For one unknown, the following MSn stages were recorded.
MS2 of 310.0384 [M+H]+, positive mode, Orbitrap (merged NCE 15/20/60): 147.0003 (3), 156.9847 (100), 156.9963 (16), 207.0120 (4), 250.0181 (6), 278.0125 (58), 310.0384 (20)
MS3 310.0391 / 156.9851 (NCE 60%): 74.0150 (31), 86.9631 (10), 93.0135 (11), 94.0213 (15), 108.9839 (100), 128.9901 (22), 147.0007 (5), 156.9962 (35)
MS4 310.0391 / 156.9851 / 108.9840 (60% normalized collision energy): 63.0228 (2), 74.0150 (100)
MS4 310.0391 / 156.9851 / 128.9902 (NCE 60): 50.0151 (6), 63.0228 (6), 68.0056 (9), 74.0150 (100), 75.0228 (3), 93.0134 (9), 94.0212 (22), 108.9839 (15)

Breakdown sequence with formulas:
C13H10ClFN3O3+, minus C6H7N3O2 gives C7H3ClFO+, minus CHFO gives C6H2Cl+
C13H10ClFN3O3+, minus C6H7N3O2 gives C7H3ClFO+, minus CO gives C6H3ClF+
1. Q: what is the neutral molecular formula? C13H9ClFN3O3
2. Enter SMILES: COC(=O)c1nccnc1NC(=O)c1cc(Cl)ccc1F
3. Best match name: methyl 3-(5-chloro-2-fluorobenzamido)pyrazine-2-carboxylate
